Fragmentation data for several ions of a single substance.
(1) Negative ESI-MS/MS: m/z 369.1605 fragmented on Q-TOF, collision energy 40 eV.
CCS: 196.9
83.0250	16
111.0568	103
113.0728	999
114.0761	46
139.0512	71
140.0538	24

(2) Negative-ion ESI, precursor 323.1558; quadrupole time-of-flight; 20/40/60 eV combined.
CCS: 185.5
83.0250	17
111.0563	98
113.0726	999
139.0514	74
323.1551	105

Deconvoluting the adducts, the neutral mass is 324.1623 from 369.1605 as [M+HCOO]-; 324.1631 from 323.1558 as [M-H]-.
{"formula": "C15H24N4O2S", "fragments": "from the [M-H]- precursor, 139.0514 C6H7N2O2-; 113.0726 C5H9N2O-; 111.0563 C5H7N2O-", "smiles": "CC(NC(=O)NCC(=O)NC1CC1)c1nc(C(C)(C)C)cs1"}
